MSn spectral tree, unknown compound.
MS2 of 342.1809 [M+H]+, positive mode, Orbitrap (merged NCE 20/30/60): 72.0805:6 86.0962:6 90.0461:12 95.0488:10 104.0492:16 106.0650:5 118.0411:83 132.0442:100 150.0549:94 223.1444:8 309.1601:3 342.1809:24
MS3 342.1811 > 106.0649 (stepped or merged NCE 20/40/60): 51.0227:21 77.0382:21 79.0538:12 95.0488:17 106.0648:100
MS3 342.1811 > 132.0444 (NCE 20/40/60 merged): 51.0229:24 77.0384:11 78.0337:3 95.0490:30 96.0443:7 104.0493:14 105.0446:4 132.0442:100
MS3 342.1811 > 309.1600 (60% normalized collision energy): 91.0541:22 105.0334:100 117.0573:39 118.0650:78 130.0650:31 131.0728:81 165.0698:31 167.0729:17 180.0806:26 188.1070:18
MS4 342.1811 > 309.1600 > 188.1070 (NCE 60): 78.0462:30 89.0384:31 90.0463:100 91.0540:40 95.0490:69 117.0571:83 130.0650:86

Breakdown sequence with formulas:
C19H24N3O3+ -(C12H16N2O3)-> C7H8N+
C19H24N3O3+ -(C11H18N2O2)-> C8H6NO+
C19H24N3O3+ -(H3NO)-> C19H21N2O2+ -(C7H7NO)-> C12H14NO+
Formula: C19H23N3O3
Smiles: O=C(Nc1ccccc1)N(CCCC)Cc1ccc(C(=O)NO)cc1
Name: Nexturastat A
